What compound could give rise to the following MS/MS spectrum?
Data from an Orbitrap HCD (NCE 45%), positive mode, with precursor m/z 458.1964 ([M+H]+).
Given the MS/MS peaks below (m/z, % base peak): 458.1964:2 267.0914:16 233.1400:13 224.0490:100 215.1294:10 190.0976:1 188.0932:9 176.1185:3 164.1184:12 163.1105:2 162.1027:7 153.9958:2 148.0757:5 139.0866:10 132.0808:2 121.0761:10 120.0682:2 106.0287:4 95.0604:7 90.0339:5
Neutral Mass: 457.1896
Precursor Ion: C21H28N7O3S+
Fragments: 233.1400 C12H17N4O+; 224.0490 C9H10N3O2S+; 215.1294 C12H15N4+; 164.1184 C9H14N3+; 139.0866 C7H11N2O+
Formula: C21H27N7O3S
Rdbe: 12
Groups: amide; sulfonamide; benzene ring; pyridine; piperazine
Smiles: CC(C)n1nnc2cc(S(=O)(=O)N(C)CC(=O)N3CCN(c4ccccn4)CC3)ccc21
